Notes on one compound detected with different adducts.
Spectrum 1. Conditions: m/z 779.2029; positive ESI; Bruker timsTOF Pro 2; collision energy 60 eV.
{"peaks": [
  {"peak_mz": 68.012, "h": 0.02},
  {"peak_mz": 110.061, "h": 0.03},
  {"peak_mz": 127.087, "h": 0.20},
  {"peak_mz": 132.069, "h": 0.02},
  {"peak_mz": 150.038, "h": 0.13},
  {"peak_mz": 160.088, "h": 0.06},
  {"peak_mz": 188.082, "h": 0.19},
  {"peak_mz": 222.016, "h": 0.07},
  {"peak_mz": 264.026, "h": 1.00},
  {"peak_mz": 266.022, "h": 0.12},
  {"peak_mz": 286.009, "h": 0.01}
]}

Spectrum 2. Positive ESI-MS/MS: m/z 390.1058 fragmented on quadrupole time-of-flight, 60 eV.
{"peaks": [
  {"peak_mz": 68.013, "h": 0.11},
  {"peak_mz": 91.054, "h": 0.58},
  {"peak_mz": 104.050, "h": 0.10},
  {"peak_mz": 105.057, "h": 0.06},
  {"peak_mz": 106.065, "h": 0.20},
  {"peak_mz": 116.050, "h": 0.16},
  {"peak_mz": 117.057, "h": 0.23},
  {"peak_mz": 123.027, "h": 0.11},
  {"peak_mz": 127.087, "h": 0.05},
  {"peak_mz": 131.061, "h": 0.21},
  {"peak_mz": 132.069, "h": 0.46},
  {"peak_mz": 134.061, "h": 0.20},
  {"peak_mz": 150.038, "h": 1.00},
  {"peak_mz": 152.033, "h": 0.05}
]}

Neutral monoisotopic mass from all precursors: 389.0978 from 779.2029 as [2M+H]+; 389.0985 from 390.1058 as [M+H]+.
{"formula": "C17H19N5O2S2", "fragments": "from the [2M+H]+ precursor, 264.026 C11H10N3OS2+; 222.016 C9H8N3S2+; 127.087 C6H11N2O+", "smiles": "S(CC(=O)Nc1cc(C(C)C)no1)c1nnc(Nc2ccccc2C)s1"}
